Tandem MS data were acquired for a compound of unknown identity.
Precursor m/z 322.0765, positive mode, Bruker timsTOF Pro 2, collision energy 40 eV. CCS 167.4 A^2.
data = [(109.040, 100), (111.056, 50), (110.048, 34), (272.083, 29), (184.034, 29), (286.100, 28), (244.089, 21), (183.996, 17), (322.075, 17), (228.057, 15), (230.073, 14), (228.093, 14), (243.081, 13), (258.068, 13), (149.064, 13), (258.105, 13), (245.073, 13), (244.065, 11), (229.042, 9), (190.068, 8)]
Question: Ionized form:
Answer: [M+H]+
Question: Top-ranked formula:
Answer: C15H13ClFN3O2
Question: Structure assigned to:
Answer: 8-chloro-7-fluoro-1-(6-methoxypyrazine-2-carbonyl)-1,2,3,4-tetrahydroquinoline
Question: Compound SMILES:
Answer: COc1cncc(C(=O)N2CCCc3ccc(F)c(Cl)c32)n1
